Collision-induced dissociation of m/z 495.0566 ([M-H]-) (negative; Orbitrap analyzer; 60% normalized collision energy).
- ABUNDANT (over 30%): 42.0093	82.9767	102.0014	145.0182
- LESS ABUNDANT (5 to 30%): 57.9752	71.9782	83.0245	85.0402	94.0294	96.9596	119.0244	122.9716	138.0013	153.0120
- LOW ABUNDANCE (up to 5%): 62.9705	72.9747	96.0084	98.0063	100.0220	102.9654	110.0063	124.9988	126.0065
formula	C15H18F2N6O7S2
class	Amino acids, peptides, and analogues
groups	carboxylic acid; amide; lactam; alcohol; methoxy; thioether
smiles	COC1(NC(=O)CSC(F)F)C(=O)N2C(C(=O)O)=C(CSc3nnnn3CCO)COC21
name	Flomoxef
